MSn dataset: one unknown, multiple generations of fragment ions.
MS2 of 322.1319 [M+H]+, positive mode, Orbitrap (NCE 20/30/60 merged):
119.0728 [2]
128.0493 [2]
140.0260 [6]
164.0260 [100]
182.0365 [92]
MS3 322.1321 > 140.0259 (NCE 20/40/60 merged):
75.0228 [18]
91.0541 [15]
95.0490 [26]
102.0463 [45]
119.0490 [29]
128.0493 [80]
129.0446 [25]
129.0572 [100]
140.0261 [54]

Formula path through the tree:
C16H21ClN3O2+ -(C9H14N2O2)-> C7H7ClN+
- Which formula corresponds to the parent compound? C16H20ClN3O2
- Structure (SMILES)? C1CC1N1CCN(C(=O)c2cc(Cl)ccc2NCC)CC1=O
- Compound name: 4-[5-chloro-2-(ethylamino)benzoyl]-1-cyclopropylpiperazin-2-one
